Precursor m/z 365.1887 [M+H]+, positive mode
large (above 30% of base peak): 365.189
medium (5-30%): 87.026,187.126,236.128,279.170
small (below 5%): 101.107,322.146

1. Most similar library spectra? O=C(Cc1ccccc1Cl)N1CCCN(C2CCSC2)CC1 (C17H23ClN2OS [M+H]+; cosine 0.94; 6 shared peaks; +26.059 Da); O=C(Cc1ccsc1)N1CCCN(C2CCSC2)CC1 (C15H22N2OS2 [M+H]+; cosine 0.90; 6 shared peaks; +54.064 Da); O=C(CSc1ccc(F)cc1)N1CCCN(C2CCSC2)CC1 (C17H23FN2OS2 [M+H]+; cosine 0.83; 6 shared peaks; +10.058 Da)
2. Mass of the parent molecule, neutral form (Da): 364.1821
3. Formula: C19H28N2O3S
4. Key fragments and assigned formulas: 279.170 C15H23N2O3+, 236.128 C13H18NO3+, 187.126 C9H19N2S+, 101.107 C5H13N2+, 87.026 C4H7S+
5. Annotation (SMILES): COc1ccc(CC(=O)N2CCCN(C3CCSC3)CC2)cc1OC
6. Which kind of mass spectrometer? Orbitrap ID-X
7. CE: NCE 20%
